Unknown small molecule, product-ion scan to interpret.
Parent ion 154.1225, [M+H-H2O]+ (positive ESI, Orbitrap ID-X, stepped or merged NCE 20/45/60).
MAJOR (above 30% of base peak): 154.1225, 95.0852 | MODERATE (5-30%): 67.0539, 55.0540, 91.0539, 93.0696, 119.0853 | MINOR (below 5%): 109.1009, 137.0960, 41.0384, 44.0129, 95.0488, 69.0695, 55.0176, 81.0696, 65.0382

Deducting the [M+H-H2O]+ adduct from the precursor gives 154.1225 + 17.0033 = 171.1258 Da.
If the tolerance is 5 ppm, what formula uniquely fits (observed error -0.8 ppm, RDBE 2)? C9H17NO2
Working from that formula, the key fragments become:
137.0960 C9H13O+, loss of ammonia (H3N)
119.0853 C9H11+, loss of H5NO
109.1009 C8H13+, loss of CH3NO
95.0852 C7H11+, loss of C2H5NO
93.0696 C7H9+, loss of C2H7NO
91.0539 C7H7+, loss of C2H9NO
67.0539 C5H7+, loss of C4H9NO
55.0540 C4H7+, loss of C5H9NO
For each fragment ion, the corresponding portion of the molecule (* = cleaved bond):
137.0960 *C(=O)CCC1CCCCC1*
109.1009 *CCC1CCCCC1*
95.0852 *CC1CCCCC1*
93.0696 *CC1CCCCC1*
Taken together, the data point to NC1CCCCC1CCC(=O)O (C9H17NO2).
